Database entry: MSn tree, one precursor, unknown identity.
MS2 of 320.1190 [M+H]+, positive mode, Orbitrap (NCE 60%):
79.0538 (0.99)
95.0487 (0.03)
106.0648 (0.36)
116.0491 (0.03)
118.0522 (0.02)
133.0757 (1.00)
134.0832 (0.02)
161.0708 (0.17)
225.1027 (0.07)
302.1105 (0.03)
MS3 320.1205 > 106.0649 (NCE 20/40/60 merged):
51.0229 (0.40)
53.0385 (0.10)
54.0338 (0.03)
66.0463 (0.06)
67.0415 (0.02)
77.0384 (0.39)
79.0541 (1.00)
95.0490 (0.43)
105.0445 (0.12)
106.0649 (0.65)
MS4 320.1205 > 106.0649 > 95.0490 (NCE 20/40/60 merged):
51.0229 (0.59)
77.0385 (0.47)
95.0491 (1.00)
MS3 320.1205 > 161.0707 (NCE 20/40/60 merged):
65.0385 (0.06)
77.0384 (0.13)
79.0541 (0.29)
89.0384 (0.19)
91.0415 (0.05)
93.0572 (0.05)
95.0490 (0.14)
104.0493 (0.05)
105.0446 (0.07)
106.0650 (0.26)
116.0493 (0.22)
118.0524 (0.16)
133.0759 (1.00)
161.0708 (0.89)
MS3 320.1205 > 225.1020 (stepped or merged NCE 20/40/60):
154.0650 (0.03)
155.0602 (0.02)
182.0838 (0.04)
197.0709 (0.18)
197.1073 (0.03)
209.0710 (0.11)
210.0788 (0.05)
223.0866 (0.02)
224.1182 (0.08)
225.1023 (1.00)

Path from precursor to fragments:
C16H16F2N3O2+ -(C7H7F2NO)-> C9H9N2O+
1. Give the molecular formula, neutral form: C16H15F2N3O2
2. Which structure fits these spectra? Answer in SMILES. O=C(Nc1cccc(OC(F)F)c1)c1ncnc2c1CCCC2
3. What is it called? N-[3-(Difluoromethoxy)phenyl]-5,6,7,8-tetrahydroquinazoline-4-carboxamide
